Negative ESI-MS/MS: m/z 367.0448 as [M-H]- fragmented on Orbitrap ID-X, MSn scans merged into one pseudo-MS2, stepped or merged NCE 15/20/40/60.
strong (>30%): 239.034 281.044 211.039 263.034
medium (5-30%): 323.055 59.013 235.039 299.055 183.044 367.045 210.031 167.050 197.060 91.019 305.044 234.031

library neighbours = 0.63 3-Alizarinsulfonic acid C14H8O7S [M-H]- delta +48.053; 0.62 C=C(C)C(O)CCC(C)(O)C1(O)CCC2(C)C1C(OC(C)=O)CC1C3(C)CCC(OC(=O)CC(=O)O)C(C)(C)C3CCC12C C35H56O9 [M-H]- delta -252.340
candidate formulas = C12H15ClF2N4O3S (-0.2 ppm), C15H11ClF6N2 (+1.6 ppm), C10H11F3N6O4S (+1.7 ppm), C13H17ClO10 (+2.9 ppm), C19H12O8 (-3.1 ppm); 88 CHNOPSFCl formulas within 5 ppm
formula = C19H12O8
neutral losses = CO2 (carbon dioxide) to 323.055
rdbe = 14
class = Anthracenes / Anthracenecarboxylic acids and derivatives
smiles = CC(=O)Oc1cccc2c1C(=O)c1c(OC(C)=O)cc(C(=O)O)cc1C2=O
name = Diacerein
